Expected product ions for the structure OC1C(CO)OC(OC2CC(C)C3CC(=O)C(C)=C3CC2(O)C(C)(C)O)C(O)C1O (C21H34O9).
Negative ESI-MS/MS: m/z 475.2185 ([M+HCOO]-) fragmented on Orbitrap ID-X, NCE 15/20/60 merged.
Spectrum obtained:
strong (>30%): 59.0135 [C2H3O2-] 71.0135 [C3H3O2-] 429.2110 [C21H33O9-]
medium (5-30%): 73.0291 [C3H5O2-] 87.0085 [C3H3O3-] 89.0242 [C3H5O3-] 101.0242 [C4H5O3-] 109.0656 [C7H9O-] 179.0558 [C6H11O6-] 191.1074 [C12H15O2-] 209.1177 [C12H17O3-] 339.1790
